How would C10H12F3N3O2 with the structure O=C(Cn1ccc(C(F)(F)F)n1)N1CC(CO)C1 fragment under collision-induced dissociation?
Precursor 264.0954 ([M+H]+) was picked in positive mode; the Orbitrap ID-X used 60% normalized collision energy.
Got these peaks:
High [above 30% of base peak] at m/z 149.0320.
Mid [5-30%] at m/z 41.0384 42.0337 44.0493 70.0648 79.0288 99.0351 100.0754 101.0195 125.0344 137.0321 167.0428.
